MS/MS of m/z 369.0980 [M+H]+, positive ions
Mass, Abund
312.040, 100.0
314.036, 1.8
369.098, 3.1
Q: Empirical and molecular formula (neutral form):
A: C18H16ClF3N2O
Q: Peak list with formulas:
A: 312.040 C15H10ClF3NO+
Q: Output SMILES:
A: O=C(NC1CC1)c1ccc(NCc2ccc(C(F)(F)F)cc2)cc1Cl
Q: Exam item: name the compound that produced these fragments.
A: 2-chloro-N-cyclopropyl-4-({[4-(trifluoromethyl)phenyl]methyl}amino)benzamide
Q: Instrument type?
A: Bruker timsTOF Pro 2
Q: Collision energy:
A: 20 eV
Q: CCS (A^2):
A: 189.1
